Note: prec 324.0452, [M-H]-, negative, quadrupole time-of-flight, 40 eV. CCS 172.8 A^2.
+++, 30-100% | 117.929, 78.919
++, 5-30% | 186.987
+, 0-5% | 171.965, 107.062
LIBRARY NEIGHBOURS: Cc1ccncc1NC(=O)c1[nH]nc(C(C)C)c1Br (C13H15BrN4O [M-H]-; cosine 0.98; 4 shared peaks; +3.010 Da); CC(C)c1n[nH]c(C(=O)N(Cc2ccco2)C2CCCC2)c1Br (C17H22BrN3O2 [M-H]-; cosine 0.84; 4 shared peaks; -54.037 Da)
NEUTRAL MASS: 325.0538
FORMULA: C12H16BrN5O
FRAGMENTS: 186.987 C6H8BrN2-; 78.919 Br-
SMILES: CCn1cc(NC(=O)c2[nH]nc(C(C)C)c2Br)cn1
